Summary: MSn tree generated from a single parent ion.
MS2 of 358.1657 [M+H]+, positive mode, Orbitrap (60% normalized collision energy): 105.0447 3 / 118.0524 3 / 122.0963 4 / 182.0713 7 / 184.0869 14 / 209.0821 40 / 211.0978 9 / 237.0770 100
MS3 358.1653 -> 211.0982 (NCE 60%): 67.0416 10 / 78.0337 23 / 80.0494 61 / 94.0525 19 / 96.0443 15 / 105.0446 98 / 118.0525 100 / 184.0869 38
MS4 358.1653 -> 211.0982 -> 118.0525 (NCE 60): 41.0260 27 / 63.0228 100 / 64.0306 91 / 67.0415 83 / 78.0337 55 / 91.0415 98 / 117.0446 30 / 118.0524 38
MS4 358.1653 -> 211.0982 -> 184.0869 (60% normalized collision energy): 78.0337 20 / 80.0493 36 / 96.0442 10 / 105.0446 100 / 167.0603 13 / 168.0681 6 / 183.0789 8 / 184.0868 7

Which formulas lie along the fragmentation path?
C21H20N5O+ -(C9H9NO)-> C12H11N4+ -(C5H5N2)-> C7H6N2+
C21H20N5O+ -(C9H9NO)-> C12H11N4+ -(CHN)-> C11H10N3+
Which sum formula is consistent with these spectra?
C21H19N5O
Please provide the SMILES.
Cc1ccc(NC(=O)Nc2c(-c3ccncc3)nc3ccccn23)cc1C
Annotated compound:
1-(3,4-DIMETHYLPHENYL)-3-[2-(PYRIDIN-4-YL)IMIDAZO[1,2-A]PYRIDIN-3-YL]UREA
